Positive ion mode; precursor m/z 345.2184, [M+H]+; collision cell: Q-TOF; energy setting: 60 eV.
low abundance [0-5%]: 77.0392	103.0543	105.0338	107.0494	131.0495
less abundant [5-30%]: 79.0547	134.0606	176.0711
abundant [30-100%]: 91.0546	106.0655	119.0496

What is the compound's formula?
C20H28N2O3
In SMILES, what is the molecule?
CC(=O)NCc1cccc(C(=O)N2CCC3(CCC(O)CC3)CC2)c1
Title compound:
N-[(3-{9-hydroxy-3-azaspiro[5.5]undecane-3-carbonyl}phenyl)methyl]acetamide
